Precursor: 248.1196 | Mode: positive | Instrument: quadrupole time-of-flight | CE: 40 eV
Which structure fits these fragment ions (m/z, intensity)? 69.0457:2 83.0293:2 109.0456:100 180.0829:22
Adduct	[M+H]+
Formula	C13H14FN3O
Smiles	O=C(Cc1ccccc1F)NCCn1ccnc1
